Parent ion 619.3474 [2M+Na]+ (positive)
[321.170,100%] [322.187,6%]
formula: C17H22N4O
instrument: Bruker timsTOF Pro 2
collision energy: 20 eV
ccs: 238.8
